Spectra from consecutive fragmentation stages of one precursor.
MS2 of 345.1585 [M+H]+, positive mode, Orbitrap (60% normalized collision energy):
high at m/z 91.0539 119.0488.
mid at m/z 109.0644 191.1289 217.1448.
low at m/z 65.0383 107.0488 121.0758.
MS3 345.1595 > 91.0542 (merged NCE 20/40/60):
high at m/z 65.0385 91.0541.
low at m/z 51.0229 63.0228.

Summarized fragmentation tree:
C22H21N2O2+ -(C15H14N2O2)-> C7H7+
So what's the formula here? C22H20N2O2. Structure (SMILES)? c1cccc(C)c1C(=O)Nc1ccccc1NC(=O)c1ccccc1C.
